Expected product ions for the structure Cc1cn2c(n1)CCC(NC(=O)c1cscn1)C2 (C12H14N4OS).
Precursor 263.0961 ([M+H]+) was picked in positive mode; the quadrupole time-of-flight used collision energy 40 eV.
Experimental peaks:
135.0922 100 C8H11N2+
178.0982 53 C9H12N3O+
111.9854 47 C4H2NOS+
95.0604 26 C5H7N2+
133.0768 22 C8H9N2+
96.0680 17 C5H8N2+
120.0687 17 C7H8N2+
263.0972 11 C12H15N4OS+
Ion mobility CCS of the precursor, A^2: 157.6
